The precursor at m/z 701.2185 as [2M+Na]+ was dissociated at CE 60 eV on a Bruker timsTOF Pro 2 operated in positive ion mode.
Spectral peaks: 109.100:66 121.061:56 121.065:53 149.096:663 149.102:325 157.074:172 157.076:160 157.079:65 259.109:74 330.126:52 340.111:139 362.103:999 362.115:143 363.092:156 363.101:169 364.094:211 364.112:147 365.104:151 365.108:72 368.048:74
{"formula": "C19H18ClN3O", "groups": "amide; benzene ring; pyrazole; aryl chloride", "smiles": "Cc1cc(C)c(NC(=O)Cn2cc(-c3ccccc3)cn2)c(Cl)c1", "name": "N-(2-chloro-4,6-dimethylphenyl)-2-(4-phenyl-1H-pyrazol-1-yl)acetamide"}
